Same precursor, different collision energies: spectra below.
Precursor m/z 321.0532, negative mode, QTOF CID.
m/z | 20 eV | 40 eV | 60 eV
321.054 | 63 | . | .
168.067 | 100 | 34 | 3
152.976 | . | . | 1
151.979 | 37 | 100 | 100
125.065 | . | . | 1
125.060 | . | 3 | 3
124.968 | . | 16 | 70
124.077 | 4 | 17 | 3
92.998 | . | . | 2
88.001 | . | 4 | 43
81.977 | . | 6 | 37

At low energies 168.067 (C8H10NO3-) dominates the spectrum; 151.979 (C4HF3NS-) does so at high energies.
Question: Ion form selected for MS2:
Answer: [M-H]-
Question: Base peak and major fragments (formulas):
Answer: 168.067 C8H10NO3-; 151.979 C4HF3NS-; 124.077 C7H10NO-
Question: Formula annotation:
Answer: C12H13F3N2O3S
Question: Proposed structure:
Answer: O=C(NC1CCC(C(=O)O)CC1)c1ncsc1C(F)(F)F
